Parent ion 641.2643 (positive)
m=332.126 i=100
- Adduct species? [2M+Na]+
- Which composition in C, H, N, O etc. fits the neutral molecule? C19H19NO3
- MS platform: Bruker timsTOF Pro 2
- CE: 40 eV
- Collision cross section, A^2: 258.3
